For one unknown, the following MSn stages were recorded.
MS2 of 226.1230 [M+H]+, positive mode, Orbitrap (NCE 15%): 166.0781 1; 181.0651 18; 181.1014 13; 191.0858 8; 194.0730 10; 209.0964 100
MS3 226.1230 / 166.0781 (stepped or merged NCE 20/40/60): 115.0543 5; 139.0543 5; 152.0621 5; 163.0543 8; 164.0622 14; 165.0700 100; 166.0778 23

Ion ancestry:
C15H16NO+, minus C2H6NO gives C13H10+
Q: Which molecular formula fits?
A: C15H15NO
Q: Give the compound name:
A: OG-L002
Q: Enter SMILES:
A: NC1CC1c1ccc(-c2cccc(O)c2)cc1
